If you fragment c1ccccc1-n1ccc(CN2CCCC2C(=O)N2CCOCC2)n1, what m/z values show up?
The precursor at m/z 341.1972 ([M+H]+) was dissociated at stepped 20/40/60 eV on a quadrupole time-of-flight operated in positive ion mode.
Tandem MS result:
Dominant [> 30 %]: 157.077 226.135 341.198. Intermediate [5–30 %]: 117.058 130.066. Minor [≤ 5 %]: 77.040 116.051.
Ion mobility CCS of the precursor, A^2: 178.9
